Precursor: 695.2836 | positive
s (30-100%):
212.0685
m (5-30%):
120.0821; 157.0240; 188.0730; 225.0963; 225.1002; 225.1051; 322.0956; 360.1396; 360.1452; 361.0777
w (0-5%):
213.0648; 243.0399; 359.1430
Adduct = [2M+Na]+
Neutral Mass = 336.1474
Formula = C20H20N2O3
Precursor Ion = C40H40N4NaO6+
Smiles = CN(C(=O)CCc1ccc2[nH]ccc2c1)C(C(=O)O)c1ccccc1
Instrument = Bruker timsTOF Pro 2
Collision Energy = 60 eV
Ccs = 244.6
